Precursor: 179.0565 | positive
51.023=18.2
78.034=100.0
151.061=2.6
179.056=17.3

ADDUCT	[M+H]+
FORMULA	C7H6N4O2
RDBE	7
SMILES	Cn1nnc2c(C(=O)O)ccnc21
INSTRUMENT	Orbitrap ID-X
COLLISION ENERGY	45% (normalized)
